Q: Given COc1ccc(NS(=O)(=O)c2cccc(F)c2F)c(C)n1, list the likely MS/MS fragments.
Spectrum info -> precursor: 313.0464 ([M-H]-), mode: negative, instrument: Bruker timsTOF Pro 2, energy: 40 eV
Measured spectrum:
mid (5-30%) | 93.014, 176.983 [C6H3F2O2S-]
high (>30%) | 113.020 [C6H3F2-]
Ion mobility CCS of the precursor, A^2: 174.1
